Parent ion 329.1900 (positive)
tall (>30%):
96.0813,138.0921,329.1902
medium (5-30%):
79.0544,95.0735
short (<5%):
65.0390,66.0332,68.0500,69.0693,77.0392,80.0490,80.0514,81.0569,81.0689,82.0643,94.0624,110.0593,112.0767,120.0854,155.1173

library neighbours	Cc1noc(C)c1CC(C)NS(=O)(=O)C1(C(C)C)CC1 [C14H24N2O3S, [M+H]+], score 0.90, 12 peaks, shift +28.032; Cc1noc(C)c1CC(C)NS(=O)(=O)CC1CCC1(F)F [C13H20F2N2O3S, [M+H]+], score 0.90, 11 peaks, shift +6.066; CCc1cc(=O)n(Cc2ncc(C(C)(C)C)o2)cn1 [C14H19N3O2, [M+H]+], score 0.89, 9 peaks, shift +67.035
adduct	[M+H]+
neutral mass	328.1821
candidate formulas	C16H28N2O3S (+2.0 ppm), C15H30ClFO4 (+3.2 ppm), C12H27F2N4O2P (-3.8 ppm), C18H29ClO3 (+6.7 ppm), C11H26F2N6OS (-9.0 ppm); 34 CHNOPSFCl formulas within 10 ppm
formula	C16H28N2O3S
fragments	138.0921 C8H12NO+; 96.0813 C6H10N+; 95.0735 C6H9N+; 81.0569 C5H7N+; 80.0490 C5H6N+
groups	sulfonamide
smiles	Cc1noc(C)c1CC(C)NS(=O)(=O)CCC1CCCCC1
instrument	Bruker timsTOF Pro 2
collision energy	20/40/60 eV combined
ccs	182.4
